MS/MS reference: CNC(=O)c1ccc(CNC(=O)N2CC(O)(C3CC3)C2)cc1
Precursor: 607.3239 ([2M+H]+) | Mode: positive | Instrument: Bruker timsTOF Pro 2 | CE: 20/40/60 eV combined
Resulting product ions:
strong (>30%): 96.0808 [C6H10N+] 304.1657 [C16H22N3O3+]
medium (5-30%): 79.0542 [C6H7+] 81.0574 [C5H7N+] 114.0915 [C6H12NO+] 120.0807 [C8H10N+] 148.0762 [C9H10NO+] 286.1549 [C16H20N3O2+]
